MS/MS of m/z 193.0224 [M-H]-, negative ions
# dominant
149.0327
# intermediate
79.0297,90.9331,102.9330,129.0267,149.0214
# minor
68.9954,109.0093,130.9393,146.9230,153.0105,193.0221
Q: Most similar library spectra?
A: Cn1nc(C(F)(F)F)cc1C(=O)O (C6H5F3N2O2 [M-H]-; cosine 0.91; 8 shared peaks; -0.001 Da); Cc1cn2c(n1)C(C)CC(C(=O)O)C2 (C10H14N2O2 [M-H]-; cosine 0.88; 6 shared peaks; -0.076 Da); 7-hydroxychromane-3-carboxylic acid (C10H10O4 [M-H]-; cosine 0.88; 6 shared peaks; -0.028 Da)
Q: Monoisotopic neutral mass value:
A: 194.0303
Q: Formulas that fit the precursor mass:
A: C11H8ClF (-0.9 ppm), C9H4F2N2O (+2.6 ppm), C6H5F3N2O2 (-3.3 ppm)
Q: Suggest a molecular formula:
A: C6H5F3N2O2
Q: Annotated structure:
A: Cn1ncc(C(=O)O)c1C(F)(F)F
Q: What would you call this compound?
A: 1-methyl-5-(trifluoromethyl)-1H-pyrazole-4-carboxylic acid
Q: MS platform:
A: Orbitrap ID-X
Q: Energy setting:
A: NCE 20
